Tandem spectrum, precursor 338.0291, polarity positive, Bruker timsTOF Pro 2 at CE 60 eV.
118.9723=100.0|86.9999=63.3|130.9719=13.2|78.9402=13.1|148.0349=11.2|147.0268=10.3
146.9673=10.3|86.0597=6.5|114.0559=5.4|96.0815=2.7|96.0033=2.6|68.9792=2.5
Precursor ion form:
[M+H]+
Formulas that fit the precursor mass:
C17H7NO7 (-1.3 ppm), C12H16ClNO4S2 (+2.7 ppm), C8H16ClNO9S (-4.8 ppm), C10H15ClF3NO2S2 (+9.9 ppm); 99 CHNOPSFCl formulas within 10 ppm
What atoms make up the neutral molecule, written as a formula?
C12H16ClNO4S2
Annotated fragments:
130.9719 C5H4ClS+; 118.9723 C4H4ClS+; 86.0597 C4H8NO+
Putative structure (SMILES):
CCC1C(C(=O)O)CCN1S(=O)(=O)c1cc(C)c(Cl)s1
